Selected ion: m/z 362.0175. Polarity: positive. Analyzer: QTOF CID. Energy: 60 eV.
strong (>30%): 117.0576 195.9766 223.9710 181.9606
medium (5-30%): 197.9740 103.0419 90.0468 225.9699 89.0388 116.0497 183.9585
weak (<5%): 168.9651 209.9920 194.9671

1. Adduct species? [M+H]+
2. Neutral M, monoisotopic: 361.0096
3. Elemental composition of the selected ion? C12H17BrN3O3S+
4. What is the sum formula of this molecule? C12H16BrN3O3S
5. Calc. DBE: 6
6. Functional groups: lactam, primary amine, sulfonamide, benzene ring, aryl bromide
7. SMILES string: NCCCNS(=O)(=O)c1cc2c(cc1Br)CCC(=O)N2
